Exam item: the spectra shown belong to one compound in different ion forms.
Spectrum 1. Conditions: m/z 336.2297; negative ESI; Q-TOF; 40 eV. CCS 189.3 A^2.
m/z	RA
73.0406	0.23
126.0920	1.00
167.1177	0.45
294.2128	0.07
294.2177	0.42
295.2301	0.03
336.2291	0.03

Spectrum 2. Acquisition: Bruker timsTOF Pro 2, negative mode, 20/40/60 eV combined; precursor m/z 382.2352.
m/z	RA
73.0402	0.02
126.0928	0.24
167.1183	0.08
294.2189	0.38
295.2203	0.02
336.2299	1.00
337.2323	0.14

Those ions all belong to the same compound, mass 337.2370 from 336.2297 as [M-H]-, 337.2370 from 382.2352 as [M+HCOO]-.
Formula: C18H31N3O3
Fragments: from the [M-H]- precursor, 294.2177 C16H28N3O2-, 167.1177 C9H15N2O-, 126.0920 C7H12NO-, 73.0406 C2H5N2O-
Smiles: CC(=O)NCC(=O)NCC1CCC(NC(=O)CC2CCCC2)CC1
